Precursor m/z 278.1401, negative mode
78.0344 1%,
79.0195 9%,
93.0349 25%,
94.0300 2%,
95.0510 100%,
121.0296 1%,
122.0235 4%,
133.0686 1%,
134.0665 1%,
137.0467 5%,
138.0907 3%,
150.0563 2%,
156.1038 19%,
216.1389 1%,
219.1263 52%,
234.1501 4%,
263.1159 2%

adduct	[M-H]-
formula	C15H21NO4
groups	carboxylic acid; amide; piperidine; furan
smiles	Cc1cc(C(=O)N2CCCCC2CCC(=O)O)c(C)o1
name	3-[1-(2,5-dimethylfuran-3-carbonyl)piperidin-2-yl]propanoic acid
instrument	Bruker timsTOF Pro 2
collision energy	40 eV
ccs	170.2
